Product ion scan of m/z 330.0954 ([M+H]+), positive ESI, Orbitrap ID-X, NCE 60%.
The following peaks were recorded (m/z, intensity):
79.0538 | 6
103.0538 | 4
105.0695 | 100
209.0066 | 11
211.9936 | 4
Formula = C18H16FNO2S
Smiles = COc1c(C(=O)NCc2ccccc2C)sc2cccc(F)c12
